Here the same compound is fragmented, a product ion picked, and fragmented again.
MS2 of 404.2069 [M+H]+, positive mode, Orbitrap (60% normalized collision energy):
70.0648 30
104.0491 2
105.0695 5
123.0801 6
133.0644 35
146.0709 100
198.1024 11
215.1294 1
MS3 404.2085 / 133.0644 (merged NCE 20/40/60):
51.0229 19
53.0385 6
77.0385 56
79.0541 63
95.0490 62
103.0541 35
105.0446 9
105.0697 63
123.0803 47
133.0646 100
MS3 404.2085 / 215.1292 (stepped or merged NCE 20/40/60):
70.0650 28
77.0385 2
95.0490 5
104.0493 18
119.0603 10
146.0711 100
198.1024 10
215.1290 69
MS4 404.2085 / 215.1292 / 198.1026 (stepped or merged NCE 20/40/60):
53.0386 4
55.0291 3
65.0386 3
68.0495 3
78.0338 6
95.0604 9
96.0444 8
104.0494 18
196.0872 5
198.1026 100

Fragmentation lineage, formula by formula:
C23H26N5O2+, minus C14H17N5O gives C9H9O+
C23H26N5O2+, minus C11H11NO2 gives C12H15N4+, minus H3N gives C12H12N3+
FORMULA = C23H25N5O2
NAME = 3,5-dimethyl-N-{2-oxo-2-[2-(3-phenyl-1H-1,2,4-triazol-5-yl)pyrrolidin-1-yl]ethyl}benzamide
SMILES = Cc1cc(C)cc(C(=O)NCC(=O)N2CCCC2c2nc(-c3ccccc3)n[nH]2)c1
